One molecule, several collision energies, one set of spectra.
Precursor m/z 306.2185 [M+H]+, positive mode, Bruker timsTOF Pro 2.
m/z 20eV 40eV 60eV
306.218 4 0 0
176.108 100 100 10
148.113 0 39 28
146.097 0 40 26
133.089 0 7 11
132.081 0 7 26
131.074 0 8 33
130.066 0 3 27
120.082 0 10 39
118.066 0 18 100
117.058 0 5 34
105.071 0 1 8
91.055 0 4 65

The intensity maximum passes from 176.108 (C11H14NO+) at low energy to 118.066 (C8H8N+) at high energy.
{"formula": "C17H27N3O2", "name": "[(4-methylmorpholin-2-yl)methyl]({[2-(morpholin-4-yl)phenyl]methyl})amine", "smiles": "CN1CCOC(CNCc2ccccc2N2CCOCC2)C1"}
